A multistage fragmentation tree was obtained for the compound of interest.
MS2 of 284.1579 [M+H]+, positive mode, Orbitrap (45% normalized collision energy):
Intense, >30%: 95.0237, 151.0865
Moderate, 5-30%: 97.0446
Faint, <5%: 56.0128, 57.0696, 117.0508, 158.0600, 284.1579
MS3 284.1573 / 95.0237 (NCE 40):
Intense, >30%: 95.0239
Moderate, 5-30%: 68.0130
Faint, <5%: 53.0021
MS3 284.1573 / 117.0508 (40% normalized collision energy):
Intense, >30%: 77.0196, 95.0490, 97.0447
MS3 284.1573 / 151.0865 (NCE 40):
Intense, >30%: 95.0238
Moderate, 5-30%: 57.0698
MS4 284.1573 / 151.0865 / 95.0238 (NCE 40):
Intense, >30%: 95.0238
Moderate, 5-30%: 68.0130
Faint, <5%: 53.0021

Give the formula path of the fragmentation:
C14H20F2N3O+, minus C10H17F2N gives C4H3N2O+
C14H20F2N3O+, minus C8H13N3O gives C6H7F2+
C14H20F2N3O+, minus C6H9F2N gives C8H11N2O+, minus C4H8 gives C4H3N2O+
Provide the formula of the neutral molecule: C14H19F2N3O. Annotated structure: CC(C)Cn1cc(C(=O)N2CC3(C2)CC(F)(F)C3)cn1.
